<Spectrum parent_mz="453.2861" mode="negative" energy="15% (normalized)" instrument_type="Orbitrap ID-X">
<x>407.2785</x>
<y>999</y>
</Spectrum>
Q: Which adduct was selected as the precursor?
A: [M+HCOO]-
Q: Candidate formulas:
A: C24H40O5 (+0.8 ppm), C25H44S2 (-1.3 ppm), C15H34F2N10O (-1.5 ppm), C18H41N4O4P (+3.3 ppm), C25H41FOS (+4.1 ppm); 15 CHNOPSFCl formulas within 5 ppm
Q: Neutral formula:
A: C24H40O5
Q: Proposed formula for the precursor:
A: C25H41O7-
Q: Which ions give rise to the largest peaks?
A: 407.2785 C24H39O5-
Q: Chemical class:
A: Steroids and steroid derivatives / Bile acids, alcohols and derivatives
Q: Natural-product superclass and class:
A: Terpenoids > Steroids
Q: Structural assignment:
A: CC(CCC(=O)O)C1CCC2C3C(O)CC4CC(O)CCC4(C)C3CC(O)C12C
